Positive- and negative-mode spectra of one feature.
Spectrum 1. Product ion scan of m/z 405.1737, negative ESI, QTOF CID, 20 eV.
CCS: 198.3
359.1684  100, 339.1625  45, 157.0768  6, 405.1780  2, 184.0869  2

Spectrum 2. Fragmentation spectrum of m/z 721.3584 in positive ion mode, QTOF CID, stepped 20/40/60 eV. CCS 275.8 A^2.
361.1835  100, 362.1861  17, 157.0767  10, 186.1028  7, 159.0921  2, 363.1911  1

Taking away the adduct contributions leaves 360.1755 from 405.1737 as [M+HCOO]-, 360.1756 from 721.3584 as [2M+H]+.
{"formula": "C19H22F2N4O", "fragments": "from the [2M+H]+ precursor, 361.1835 C19H23F2N4O+; 186.1028 C11H12N3+; 157.0767 C7H10FN2O+", "smiles": "O=C(NC1CCC(C(F)F)CC1)N1Cc2cnn(-c3ccccc3)c2C1"}
